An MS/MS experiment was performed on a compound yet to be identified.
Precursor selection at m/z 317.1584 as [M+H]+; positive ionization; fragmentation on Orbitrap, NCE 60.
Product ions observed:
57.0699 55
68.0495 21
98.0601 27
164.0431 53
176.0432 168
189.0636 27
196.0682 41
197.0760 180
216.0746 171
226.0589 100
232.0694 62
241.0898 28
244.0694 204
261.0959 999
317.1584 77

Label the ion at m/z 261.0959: C10H12F3N4O+. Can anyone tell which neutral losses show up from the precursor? C4H8 (butene) to 261.0959. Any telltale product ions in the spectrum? 57.0699 = butyl cation. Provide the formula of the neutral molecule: C14H19F3N4O. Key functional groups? amide; aniline nitrogen; pyrrolidine; pyrimidine; trifluoromethyl. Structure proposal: c1nc(N2CCC(C(=O)NC(C)(C)C)C2)cc(C(F)(F)F)n1.
